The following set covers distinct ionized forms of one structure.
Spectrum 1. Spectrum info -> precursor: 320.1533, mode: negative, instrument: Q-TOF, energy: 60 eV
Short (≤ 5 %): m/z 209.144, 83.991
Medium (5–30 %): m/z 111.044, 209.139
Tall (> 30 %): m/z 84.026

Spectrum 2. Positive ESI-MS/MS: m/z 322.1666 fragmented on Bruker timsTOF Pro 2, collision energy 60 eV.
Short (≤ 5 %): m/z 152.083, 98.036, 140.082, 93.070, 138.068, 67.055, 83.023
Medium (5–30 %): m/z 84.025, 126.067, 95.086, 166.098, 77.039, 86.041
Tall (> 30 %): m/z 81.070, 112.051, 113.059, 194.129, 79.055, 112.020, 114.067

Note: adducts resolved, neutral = 321.1606 from 320.1533 as [M-H]-, 321.1593 from 322.1666 as [M+H]+.
- Based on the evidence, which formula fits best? C15H20FN5O2
- What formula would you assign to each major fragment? from the [M-H]- precursor, 209.139 C10H17N4O-, 84.026 C4H3FN-
- Compound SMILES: Cn1c(CC2CCCCC2NC(=O)c2cc(F)c[nH]2)n[nH]c1=O
